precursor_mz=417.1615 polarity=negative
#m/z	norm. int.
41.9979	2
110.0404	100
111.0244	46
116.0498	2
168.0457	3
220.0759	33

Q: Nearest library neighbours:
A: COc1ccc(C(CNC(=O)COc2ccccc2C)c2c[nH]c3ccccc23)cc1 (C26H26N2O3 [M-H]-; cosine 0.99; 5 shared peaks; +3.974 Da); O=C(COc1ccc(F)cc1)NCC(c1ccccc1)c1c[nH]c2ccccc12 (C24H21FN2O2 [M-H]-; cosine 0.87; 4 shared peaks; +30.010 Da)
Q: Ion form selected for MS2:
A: [M-H]-
Q: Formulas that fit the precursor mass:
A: C25H23FN2O3 (-1.2 ppm), C12H22F4N8O4 (-3.0 ppm), C18H29ClFN4O2P (-3.1 ppm), C15H24ClF5N6 (+4.0 ppm), C17H30N4O4S2 (-5.0 ppm); 77 CHNOPSFCl formulas within 5 ppm
Q: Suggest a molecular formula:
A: C25H23FN2O3
Q: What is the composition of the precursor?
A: C25H22FN2O3-
Q: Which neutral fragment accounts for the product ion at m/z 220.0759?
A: C10H12FNO2
Q: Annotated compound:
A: 2-(4-fluorophenoxy)-N-[2-(1H-indol-3-yl)-2-(4-methoxyphenyl)ethyl]acetamide
Q: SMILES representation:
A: COc1ccc(C(CNC(=O)COc2ccc(F)cc2)c2c[nH]c3ccccc23)cc1
Q: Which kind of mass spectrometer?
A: Orbitrap ID-X
Q: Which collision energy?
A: NCE 60
